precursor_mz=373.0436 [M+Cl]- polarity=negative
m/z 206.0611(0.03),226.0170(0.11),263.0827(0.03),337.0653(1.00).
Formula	C15H15FN2O4S
Fragments	337.0653 C15H14FN2O4S-, 263.0827 C13H12FN2O3-, 226.0170 C9H8NO4S-
Groups	ester, amide, lactam, thioether, benzene ring, aryl fluoride
Smiles	CCOC(=O)C=C1SCC(=O)N1CC(=O)Nc1cccc(F)c1
Instrument	Orbitrap ID-X
Collision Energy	20% (normalized)
